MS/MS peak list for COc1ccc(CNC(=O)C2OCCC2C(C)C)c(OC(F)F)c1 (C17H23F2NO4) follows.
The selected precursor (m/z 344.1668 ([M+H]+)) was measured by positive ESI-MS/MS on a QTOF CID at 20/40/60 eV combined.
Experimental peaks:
187.0573[100]
164.0713[5]
139.0559[55]
137.0604[15]
113.0965[30]
109.0454[8]
96.0374[6]
95.0298[3]
91.0547[6]
83.0864[4]
CCS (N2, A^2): 174.4
